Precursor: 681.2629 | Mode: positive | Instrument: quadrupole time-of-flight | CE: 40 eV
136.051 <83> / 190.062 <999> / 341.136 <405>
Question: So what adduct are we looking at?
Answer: [2M+H]+
Question: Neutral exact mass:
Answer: 340.1284
Question: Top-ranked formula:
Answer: C16H16N6O3
Question: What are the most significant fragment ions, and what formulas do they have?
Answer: 341.136 C16H17N6O3+; 190.062 C9H8N3O2+; 136.051 C6H6N3O+
Question: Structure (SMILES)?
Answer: NC(=O)Nc1ccc(NC(=O)CCn2nc3ccccn3c2=O)cc1
Question: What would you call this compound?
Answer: N-[4-(carbamoylamino)phenyl]-3-{3-oxo-2H,3H-[1,2,4]triazolo[4,3-a]pyridin-2-yl}propanamide
